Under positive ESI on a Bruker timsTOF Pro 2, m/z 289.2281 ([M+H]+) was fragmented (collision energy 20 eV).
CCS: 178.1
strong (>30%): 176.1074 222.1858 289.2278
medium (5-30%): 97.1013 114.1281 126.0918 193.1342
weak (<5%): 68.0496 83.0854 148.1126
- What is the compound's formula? C18H28N2O
- Structure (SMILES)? CC1CCCCC1NC(=O)C1CCC(n2cccc2)CC1
